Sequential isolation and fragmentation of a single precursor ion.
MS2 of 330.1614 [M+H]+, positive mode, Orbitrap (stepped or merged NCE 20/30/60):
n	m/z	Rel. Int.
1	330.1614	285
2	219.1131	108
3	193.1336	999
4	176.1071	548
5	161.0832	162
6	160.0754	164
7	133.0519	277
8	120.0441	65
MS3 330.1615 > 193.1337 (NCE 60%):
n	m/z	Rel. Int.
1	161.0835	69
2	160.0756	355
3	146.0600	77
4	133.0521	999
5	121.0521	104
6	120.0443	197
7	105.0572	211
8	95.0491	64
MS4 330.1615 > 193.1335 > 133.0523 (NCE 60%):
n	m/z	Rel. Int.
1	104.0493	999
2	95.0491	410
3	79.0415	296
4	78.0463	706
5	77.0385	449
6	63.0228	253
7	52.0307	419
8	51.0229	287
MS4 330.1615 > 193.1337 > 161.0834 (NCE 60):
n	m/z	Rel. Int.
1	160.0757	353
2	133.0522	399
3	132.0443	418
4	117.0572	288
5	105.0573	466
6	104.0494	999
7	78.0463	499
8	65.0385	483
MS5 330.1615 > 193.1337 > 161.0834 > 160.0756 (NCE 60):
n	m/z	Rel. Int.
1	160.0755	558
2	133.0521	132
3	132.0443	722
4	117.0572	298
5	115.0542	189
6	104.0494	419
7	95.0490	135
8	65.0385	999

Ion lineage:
C18H21FN3O2+ -(C7H4FNO)-> C11H17N2O+ -(C3H10N)-> C8H7NO+
C18H21FN3O2+ -(C7H4FNO)-> C11H17N2O+ -(CH6N)-> C10H11NO+ -(H)-> C10H10NO+
1. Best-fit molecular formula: C18H20FN3O2
2. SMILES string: COc1ccccc1N1CCC(NC(=O)Nc2cccc(F)c2)C1
